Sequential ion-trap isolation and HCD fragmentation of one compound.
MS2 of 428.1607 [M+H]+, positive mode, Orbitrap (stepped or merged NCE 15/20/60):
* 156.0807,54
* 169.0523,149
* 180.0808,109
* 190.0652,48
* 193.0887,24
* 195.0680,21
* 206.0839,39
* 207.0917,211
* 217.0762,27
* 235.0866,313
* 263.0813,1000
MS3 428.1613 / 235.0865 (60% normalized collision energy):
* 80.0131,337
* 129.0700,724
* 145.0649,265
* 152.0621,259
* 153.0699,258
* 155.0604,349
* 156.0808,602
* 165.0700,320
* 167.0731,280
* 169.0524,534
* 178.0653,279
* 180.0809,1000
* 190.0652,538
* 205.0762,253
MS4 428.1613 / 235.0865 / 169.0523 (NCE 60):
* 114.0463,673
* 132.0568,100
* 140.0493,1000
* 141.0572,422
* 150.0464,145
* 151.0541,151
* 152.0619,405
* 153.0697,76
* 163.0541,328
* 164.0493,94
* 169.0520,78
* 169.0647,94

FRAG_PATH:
C25H22N3O4+, minus C10H11NO3 gives C15H11N2O+, minus C4H4N gives C11H7NO+
{"formula": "C25H21N3O4", "smiles": "O=C(Cn1nc(-c2cccc3ccccc23)ccc1=O)NC(Cc1ccccc1)C(=O)O"}
